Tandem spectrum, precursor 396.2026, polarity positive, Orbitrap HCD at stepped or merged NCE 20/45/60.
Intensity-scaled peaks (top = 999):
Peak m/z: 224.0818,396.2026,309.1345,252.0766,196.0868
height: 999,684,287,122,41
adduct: [M+H]+
candidate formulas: C21H25N5O3 (-1.1 ppm), C20H29NO7 (+2.3 ppm), C21H28ClF2N3 (+3.4 ppm); 31 CHNOPSFCl formulas within 5 ppm
formula: C21H25N5O3
name: N-[3-(MORPHOLIN-4-YL)PROPYL]-2-{2-OXO-3-PHENYL-1H,2H,3H-IMIDAZO[4,5-B]PYRIDIN-1-YL}ACETAMIDE
smiles: O=C(Cn1c(=O)n(-c2ccccc2)c2ncccc21)NCCCN1CCOCC1
